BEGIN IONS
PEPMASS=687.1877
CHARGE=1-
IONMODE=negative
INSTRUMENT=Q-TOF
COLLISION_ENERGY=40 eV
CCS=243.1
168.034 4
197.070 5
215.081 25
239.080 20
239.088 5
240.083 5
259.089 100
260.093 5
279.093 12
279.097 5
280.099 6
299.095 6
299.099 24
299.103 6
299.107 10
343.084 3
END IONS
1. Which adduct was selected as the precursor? [2M-H]-
2. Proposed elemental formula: C15H15F3N2O4
3. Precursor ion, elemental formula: C30H29F6N4O8-
4. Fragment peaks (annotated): 259.089 C14H12FN2O2-, 168.034 C7H5FN2O2-
5. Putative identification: 2-[2-oxo-3-(3,3,3-trifluoropropanamido)pyrrolidin-1-yl]-2-phenylacetic acid
6. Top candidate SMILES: c1ccccc1C(C(=O)O)N1CCC(NC(=O)CC(F)(F)F)C1=O
